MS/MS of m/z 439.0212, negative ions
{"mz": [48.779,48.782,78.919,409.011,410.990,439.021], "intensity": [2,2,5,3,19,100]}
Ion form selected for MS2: [M-H]-. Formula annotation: C20H14BrFN4O2. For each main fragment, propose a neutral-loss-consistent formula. 410.990 C18H9BrFN4O2-, 78.919 Br-. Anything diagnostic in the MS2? 78.919 = bromide. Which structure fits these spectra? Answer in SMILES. Fc1ccc(-c2nc3cnc(Br)cn3c2Nc2ccc3c(c2)OCCO3)cc1. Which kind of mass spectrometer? Orbitrap ID-X. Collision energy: NCE 20.
